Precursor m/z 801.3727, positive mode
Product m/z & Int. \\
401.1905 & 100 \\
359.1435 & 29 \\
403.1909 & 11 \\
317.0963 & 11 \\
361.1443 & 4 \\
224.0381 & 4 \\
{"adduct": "[2M+H]+", "formula": "C22H28N2O3S", "precursor_ion": "C44H57N4O6S2+", "fragments": "224.0381 C10H10NO3S+", "smiles": "CC(C)c1cccc(C(C)C)c1NC(=O)c1ccc(N2CCCS2(=O)=O)cc1", "instrument": "Bruker timsTOF Pro 2", "collision_energy": "20/40/60 eV combined", "ccs": "281.6"}
